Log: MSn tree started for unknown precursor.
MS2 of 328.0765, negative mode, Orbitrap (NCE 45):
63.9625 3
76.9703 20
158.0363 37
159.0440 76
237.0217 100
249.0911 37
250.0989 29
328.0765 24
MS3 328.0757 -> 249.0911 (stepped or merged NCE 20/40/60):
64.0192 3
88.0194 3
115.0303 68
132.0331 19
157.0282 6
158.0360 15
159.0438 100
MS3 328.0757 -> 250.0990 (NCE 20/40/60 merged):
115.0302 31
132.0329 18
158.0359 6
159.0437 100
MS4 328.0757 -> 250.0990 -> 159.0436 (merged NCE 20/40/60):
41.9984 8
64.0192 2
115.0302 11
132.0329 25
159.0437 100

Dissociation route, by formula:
C16H14N3O3S- -(CH3O2S)-> C15H11N3O-
C16H14N3O3S- -(CH2O2S)-> C15H12N3O- -(C7H7)-> C8H5N3O-
Adduct	[M-H]-
Formula	C16H15N3O3S
Name	N-(3-benzyl-4-oxo-3,4-dihydroquinazolin-6-yl)methanesulfonamide
Smiles	O=c1c2cc(NS(C)(=O)=O)ccc2ncn1Cc1ccccc1
